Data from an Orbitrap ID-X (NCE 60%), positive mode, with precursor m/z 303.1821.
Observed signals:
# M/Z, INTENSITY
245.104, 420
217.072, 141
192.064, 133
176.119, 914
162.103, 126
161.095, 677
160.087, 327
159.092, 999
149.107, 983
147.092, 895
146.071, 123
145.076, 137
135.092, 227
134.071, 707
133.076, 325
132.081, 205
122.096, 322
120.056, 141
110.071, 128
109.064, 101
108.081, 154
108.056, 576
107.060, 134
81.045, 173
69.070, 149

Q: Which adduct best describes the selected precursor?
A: [M+H]+
Q: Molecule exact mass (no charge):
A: 302.1743
Q: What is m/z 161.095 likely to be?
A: C9H11N3+
Q: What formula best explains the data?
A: C16H22N4O2
Q: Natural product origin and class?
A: Alkaloids; Histidine alkaloids; Imidazole alkaloids
Q: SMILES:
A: C=CC(C)(C)c1[nH]cnc1C=C1NC(=O)C(C(C)C)NC1=O
Q: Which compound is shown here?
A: Aurantiamine
Q: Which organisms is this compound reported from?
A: Penicillium neoechinulatum, Penicillium canescens, Penicillium aurantiogriseum
